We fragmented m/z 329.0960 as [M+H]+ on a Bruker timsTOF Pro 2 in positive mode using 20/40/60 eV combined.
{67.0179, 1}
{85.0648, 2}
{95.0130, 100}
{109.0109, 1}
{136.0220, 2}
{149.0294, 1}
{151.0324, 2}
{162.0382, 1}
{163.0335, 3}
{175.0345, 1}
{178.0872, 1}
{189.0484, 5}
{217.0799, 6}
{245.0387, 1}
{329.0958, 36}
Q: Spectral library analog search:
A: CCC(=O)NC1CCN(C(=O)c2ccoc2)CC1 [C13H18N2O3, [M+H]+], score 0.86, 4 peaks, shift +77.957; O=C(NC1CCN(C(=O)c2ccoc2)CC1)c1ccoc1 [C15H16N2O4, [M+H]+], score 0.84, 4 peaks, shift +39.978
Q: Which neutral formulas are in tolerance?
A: C17H16N2O3S (+1.7 ppm), C15H18F2N2S2 (+2.4 ppm), C13H22ClFO4S (-7.4 ppm); 78 CHNOPSFCl formulas within 10 ppm
Q: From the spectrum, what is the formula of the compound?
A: C17H16N2O3S
Q: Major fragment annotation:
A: 217.0799 C12H13N2S+, 189.0484 C10H9N2S+, 163.0335 C8H7N2S+, 95.0130 C5H3O2+
Q: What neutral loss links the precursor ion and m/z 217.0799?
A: C5H4O3
Q: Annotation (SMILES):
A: O=C(c1ccoc1)N(CC1CCCO1)c1nc2ccccc2s1
